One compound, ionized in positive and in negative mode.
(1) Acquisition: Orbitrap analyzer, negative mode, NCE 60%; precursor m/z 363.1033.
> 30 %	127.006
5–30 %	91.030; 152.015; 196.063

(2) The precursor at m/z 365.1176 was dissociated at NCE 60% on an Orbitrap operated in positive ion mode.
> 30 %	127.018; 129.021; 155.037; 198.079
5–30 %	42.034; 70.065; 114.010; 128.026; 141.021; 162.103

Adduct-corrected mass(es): 364.1106 from 363.1033 as [M-H]-; 364.1103 from 365.1176 as [M+H]+.
formula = C17H18ClFN4O2
fragments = from the [M-H]- precursor, 91.030 C5H3N2-
smiles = COc1ccc(NC(=O)N2CCN(c3ccncc3Cl)CC2)cc1F
